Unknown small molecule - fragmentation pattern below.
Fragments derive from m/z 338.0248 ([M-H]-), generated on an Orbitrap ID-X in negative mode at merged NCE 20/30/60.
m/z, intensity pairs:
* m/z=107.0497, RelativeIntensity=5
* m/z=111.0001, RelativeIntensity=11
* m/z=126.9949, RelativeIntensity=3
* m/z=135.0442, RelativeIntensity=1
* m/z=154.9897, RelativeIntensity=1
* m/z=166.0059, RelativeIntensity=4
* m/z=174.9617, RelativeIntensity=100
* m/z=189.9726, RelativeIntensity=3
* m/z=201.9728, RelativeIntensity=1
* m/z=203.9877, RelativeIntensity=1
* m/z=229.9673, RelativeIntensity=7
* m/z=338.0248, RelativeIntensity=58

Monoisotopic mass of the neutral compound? 339.0332. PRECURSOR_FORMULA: C15H13ClNO4S-. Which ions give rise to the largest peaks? 229.9673 C8H5ClNO3S-; 189.9726 C6H5ClNO2S-; 174.9617 C6H4ClO2S-; 111.0001 C6H4Cl-; 107.0497 C7H7O-. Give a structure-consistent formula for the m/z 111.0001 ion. C6H4Cl-. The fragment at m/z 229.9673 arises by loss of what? C7H8O. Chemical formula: C15H14ClNO4S. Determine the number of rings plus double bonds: 9. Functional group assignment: ester, sulfonamide, benzene ring, aryl chloride. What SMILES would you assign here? O=C(CNS(=O)(=O)c1ccc(Cl)cc1)OCc1ccccc1.
